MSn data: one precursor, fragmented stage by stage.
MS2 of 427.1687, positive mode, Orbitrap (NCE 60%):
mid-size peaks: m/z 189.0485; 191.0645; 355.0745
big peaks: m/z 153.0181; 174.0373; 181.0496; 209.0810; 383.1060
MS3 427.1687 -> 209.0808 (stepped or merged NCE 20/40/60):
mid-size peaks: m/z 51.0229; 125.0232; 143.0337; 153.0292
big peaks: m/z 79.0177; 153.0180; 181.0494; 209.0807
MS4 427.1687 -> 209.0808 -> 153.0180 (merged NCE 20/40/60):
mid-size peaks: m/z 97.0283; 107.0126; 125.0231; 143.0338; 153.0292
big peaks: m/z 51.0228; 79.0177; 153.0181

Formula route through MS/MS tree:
C23H27N2O4S+ -(C12H14N2S)-> C11H13O4+ -(C4H8)-> C7H5O4+
Precursor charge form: [M+H]+. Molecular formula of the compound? C23H26N2O4S. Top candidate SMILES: CCOc1cc(C(=O)NCc2cncc(-c3ccsc3)c2)cc(OCC)c1OCC.
